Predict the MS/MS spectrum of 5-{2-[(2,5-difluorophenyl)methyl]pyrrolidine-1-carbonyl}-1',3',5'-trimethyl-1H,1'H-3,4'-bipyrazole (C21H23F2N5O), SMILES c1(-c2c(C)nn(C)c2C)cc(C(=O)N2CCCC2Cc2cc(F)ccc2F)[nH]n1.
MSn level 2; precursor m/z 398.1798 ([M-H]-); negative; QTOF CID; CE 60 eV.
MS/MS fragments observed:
{175.0982, 999} C9H11N4-; {160.0728, 319}; {113.0229, 263}; {160.0752, 214}; {119.0489, 208}; {134.0749, 103}; {93.0161, 92}; {131.0607, 71}; {127.0352, 64} C7H5F2-; {200.0921, 59}; {161.0690, 46}
